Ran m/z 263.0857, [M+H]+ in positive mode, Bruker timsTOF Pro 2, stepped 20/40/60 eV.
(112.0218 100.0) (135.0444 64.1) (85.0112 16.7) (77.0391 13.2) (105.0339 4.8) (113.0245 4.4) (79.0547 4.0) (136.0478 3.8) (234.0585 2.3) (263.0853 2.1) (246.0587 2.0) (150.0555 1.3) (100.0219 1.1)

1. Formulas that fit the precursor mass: C13H14N2O2S (+3.1 ppm), C18H11FO (-3.7 ppm), C12H19ClO2S (-3.8 ppm); 33 CHNOPSFCl formulas within 10 ppm
2. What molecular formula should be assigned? C13H14N2O2S
3. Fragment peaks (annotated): 135.0444 C8H7O2+, 112.0218 C5H6NS+, 77.0391 C6H5+
4. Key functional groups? secondary amine; benzene ring; thiazole
5. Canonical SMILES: Cc1ncsc1CNCc1cccc2c1OCO2
